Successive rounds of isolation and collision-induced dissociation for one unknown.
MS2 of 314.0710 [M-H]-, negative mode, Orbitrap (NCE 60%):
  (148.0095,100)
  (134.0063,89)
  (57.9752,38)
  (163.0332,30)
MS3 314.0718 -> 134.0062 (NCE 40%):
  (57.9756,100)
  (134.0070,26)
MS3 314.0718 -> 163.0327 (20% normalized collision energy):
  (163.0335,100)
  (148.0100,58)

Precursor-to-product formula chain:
C14H12N5O2S- -(C7H8N4O2)-> C7H4NS-
C14H12N5O2S- -(C6H5N3O2)-> C8H7N2S-
MolecularFormula:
C14H13N5O2S
What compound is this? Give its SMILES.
O=C(O)c1cn(C2CCN(c3nc4ccccc4s3)C2)nn1
